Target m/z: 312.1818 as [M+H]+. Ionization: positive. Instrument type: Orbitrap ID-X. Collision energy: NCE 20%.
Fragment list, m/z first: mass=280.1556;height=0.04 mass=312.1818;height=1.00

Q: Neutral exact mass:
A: 311.1746
Q: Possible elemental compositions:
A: C17H21N5O (-0.3 ppm), C13H26FNO6 (+0.3 ppm), C17H29NS2 (+1.2 ppm), C14H30FNOS2 (-2.4 ppm), C14H22FN5O2 (-4.0 ppm); 10 CHNOPSFCl formulas within 5 ppm
Q: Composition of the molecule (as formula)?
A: C17H21N5O
Q: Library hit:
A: 4-(DIMETHYLAMINO)-N-[2-(PYRROLIDIN-1-YL)PYRIMIDIN-5-YL]BENZAMIDE
Q: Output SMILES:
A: CN(C)c1ccc(C(=O)Nc2cnc(N3CCCC3)nc2)cc1
